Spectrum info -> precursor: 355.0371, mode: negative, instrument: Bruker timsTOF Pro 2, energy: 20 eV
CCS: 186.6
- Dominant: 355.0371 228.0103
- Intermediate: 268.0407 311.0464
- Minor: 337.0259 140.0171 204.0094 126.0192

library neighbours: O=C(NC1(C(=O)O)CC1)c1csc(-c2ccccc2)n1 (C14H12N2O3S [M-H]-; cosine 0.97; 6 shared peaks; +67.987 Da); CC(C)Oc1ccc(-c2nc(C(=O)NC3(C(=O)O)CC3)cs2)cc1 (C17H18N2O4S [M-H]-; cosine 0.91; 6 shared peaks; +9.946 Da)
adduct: [M-H]-
formula: C15H11F3N2O3S
rdbe: 10
smiles: O=C(NC1(C(=O)O)CC1)c1csc(-c2cccc(C(F)(F)F)c2)n1
